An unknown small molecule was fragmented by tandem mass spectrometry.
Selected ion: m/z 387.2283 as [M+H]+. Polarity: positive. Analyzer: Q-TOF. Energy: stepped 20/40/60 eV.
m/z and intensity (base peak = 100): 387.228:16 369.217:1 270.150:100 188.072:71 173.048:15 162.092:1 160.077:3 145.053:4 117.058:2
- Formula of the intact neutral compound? C22H30N2O4
- What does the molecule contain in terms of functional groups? amide; alcohol; methoxy; benzene ring; indole
- Candidate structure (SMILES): COc1ccc2c(c1)c(C(=O)NCC1(O)CCOC1)c(C)n2C1CCCCC1
